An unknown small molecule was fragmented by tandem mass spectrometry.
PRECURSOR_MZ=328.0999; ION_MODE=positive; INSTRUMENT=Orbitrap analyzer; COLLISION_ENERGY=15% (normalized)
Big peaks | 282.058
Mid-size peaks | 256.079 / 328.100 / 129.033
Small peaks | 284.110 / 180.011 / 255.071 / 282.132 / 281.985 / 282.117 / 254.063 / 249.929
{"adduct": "[M+H]+", "formula": "C18H17NO3S", "smiles": "CCOC(=O)c1c(NC(=O)C#Cc2ccccc2)sc(C)c1C"}
